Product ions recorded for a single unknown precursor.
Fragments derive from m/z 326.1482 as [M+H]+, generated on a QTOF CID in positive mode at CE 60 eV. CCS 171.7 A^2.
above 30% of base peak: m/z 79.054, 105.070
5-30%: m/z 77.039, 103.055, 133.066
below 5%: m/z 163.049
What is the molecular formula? C16H18F3N3O. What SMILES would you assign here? Cc1cccc(C(=O)N(C)Cc2nccn2CC(F)(F)F)c1C.
